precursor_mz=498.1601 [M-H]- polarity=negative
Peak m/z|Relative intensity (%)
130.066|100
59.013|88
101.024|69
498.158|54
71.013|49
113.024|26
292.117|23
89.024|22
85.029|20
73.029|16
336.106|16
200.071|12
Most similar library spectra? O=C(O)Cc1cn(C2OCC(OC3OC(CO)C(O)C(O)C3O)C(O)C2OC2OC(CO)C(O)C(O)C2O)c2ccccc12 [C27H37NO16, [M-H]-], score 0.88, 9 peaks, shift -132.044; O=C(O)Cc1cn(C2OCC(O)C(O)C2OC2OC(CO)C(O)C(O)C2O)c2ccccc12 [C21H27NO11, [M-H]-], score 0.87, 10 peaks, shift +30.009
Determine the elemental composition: C22H29NO12
Major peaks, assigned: 130.066 C9H8N-, 113.024 C5H5O3-, 101.024 C4H5O3-, 71.013 C3H3O2-, 59.013 C2H3O2-
Class-specific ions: 113.024 = hexuronic-acid or hexose ring fragment; 59.013 = acetate or sugar cross-ring ion
State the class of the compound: Nucleoside and nucleotide analogues / 1-pyranosylindoles
SMILES: O=C(O)Cc1cn(C2OC(CO)C(O)C(O)C2OC2OC(CO)C(O)C(O)C2O)c2ccccc12
Instrument: Orbitrap ID-X
Energy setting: NCE 20/45/60 merged
